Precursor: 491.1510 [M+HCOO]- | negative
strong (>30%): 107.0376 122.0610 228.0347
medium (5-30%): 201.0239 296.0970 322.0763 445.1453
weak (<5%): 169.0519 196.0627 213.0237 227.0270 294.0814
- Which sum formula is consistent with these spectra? C23H22N6O2S
- Which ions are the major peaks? 445.1453 C23H21N6O2S-; 322.0763 C16H12N5OS-; 296.0970 C15H14N5S-; 228.0347 C10H6N5S-; 122.0610 C7H8NO-; 107.0376 C6H5NO-
- Can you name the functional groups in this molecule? amide; methoxy; benzene ring; pyridine; piperidine; thiazole; pyrimidine
- Identified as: N-(3-METHOXYPHENYL)-1-[5-(PYRIMIDIN-5-YL)-[1,3]THIAZOLO[5,4-B]PYRIDIN-2-YL]PIPERIDINE-4-CARBOXAMIDE
- SMILES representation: COc1cccc(NC(=O)C2CCN(c3nc4ccc(-c5cncnc5)nc4s3)CC2)c1
- Instrument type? Orbitrap ID-X, MSn scans merged into one pseudo-MS2
- CE: merged NCE 15/20/40/60
